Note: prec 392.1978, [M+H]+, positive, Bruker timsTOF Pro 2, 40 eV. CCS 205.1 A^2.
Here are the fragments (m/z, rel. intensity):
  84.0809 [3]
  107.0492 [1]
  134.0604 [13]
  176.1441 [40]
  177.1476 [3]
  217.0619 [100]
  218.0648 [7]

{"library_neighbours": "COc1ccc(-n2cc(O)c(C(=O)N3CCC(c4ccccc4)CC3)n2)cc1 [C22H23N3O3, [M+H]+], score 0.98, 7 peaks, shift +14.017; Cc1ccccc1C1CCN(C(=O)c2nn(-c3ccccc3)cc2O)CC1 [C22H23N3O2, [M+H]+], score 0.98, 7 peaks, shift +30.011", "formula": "C23H25N3O3", "fragments": "217.0619 C11H9N2O3+; 176.1441 C12H18N+; 84.0809 C5H10N+", "diagnostic_ions": "84.0809 = tetrahydropyridinium (piperidine type)", "smiles": "COc1ccc(-n2cc(O)c(C(=O)N3CCC(c4ccccc4C)CC3)n2)cc1", "name": "1-(4-methoxyphenyl)-3-[4-(2-methylphenyl)piperidine-1-carbonyl]-1H-pyrazol-4-ol"}
